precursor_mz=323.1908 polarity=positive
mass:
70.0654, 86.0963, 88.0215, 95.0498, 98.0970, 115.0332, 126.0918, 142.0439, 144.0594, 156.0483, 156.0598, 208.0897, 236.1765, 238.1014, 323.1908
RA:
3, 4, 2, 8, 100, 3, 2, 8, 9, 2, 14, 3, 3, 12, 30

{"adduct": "[M+H]+", "candidate_formulas": "C13H27FN4O2S (-1.1 ppm), C16H26N4OS (+2.5 ppm), C17H27N2O2P (+7.8 ppm); 23 CHNOPSFCl formulas within 10 ppm", "formula": "C16H26N4OS", "diagnostic_ions": "70.0654 = pyrrolinium (proline/pyrrolidine immonium)", "smiles": "n1c(CC)nsc1N1CC2COCC2(CN2CCCCC2)C1", "instrument": "Bruker timsTOF Pro 2", "collision_energy": "40 eV", "ccs": "171.8"}
